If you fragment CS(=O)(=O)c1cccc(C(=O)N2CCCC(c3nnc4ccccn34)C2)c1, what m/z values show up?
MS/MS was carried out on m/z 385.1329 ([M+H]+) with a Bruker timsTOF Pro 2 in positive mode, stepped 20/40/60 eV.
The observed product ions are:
(385.1338, 100) "C19H21N4O3S+" | (201.1141, 2) "C11H13N4+" | (186.1029, 8) "C11H12N3+" | (185.0092, 4) | (183.0117, 72) "C8H7O3S+" | (174.1032, 3) "C10H12N3+" | (172.0875, 4) "C10H10N3+" | (155.0169, 13) "C7H7O2S+" | (146.0721, 3) "C8H8N3+" | (109.0113, 3) "C6H5S+" | (107.0498, 4) "C7H7O+" | (106.0420, 2) | (93.0451, 2) | (91.0550, 2) | (79.0542, 3) "C6H7+" | (77.0386, 2) "C6H5+"
CCS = 180.1
